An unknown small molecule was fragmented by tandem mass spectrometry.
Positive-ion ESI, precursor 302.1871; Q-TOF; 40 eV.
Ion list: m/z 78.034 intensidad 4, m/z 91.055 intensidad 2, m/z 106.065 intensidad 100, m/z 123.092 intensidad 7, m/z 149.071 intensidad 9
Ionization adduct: [M+H]+. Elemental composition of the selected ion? C17H24N3O2+. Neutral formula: C17H23N3O2. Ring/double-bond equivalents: 8. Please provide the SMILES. CC(NC(=O)NCC12CC1COC21CCC1)c1ccccn1.
